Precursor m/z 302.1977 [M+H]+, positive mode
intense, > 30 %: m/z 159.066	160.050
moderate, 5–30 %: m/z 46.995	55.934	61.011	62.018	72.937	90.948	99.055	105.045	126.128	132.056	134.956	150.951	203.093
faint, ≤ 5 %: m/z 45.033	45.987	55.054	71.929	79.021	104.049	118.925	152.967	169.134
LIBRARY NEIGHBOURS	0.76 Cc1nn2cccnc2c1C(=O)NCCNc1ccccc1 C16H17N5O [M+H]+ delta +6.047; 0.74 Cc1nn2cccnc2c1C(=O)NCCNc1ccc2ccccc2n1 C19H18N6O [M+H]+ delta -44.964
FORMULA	C16H23N5O
RDBE	8
GROUPS	amide; tertiary amine; pyridine; piperidine; pyrazole
SMILES	CC1CCCN(CCNC(=O)c2c(N)nn3ccccc23)C1
INSTRUMENT	Orbitrap ID-X
COLLISION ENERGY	60% (normalized)
